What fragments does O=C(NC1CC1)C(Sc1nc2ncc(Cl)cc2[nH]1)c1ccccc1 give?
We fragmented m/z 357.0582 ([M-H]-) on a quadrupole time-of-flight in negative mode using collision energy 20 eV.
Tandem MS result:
Abundant | 182.966	207.044	274.021	300.001	357.059
Less abundant | 149.007
Low abundance | 121.012	272.004
